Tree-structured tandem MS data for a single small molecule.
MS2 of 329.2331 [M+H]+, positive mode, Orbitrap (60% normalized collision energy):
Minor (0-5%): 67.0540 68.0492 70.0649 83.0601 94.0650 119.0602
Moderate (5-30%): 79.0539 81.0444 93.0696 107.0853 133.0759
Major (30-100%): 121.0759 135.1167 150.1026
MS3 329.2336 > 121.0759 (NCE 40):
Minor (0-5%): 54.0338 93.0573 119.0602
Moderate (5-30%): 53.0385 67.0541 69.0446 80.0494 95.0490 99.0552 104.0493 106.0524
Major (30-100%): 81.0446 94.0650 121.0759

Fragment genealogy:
C19H29N4O+ -(C12H20N2O)-> C7H9N2+
Q: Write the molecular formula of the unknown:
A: C19H28N4O
Q: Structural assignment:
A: O=C(CN1CCCC1c1ccn[nH]1)NC1C2CC3CC(C2)CC1C3
